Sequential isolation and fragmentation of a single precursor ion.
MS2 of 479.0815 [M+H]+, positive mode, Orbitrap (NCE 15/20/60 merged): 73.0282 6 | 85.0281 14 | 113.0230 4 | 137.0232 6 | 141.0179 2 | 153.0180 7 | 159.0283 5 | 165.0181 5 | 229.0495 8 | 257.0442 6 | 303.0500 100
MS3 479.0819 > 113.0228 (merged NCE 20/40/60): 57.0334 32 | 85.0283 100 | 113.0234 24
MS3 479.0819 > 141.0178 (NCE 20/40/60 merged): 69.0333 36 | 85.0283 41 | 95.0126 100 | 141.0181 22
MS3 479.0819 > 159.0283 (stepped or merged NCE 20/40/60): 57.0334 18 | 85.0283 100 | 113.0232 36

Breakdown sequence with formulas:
C21H19O13+ -(C16H14O10)-> C5H5O3+
C21H19O13+ -(C15H14O9)-> C6H5O4+
C21H19O13+ -(C15H12O8)-> C6H7O5+
{"formula": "C21H18O13", "class": "Phenylpropanoids and polyketides > Flavonoids > Flavonoid glycosides", "np_class": "Shikimates and Phenylpropanoids > Flavonoids > Flavonols", "smiles": "O=C(O)C1OC(Oc2c(-c3ccc(O)c(O)c3)oc3cc(O)cc(O)c3c2=O)C(O)C(O)C1O", "name": "quercetin 3-O-glucuronide", "reported_from": "Vitis vinifera, Betula pendula, among others"}
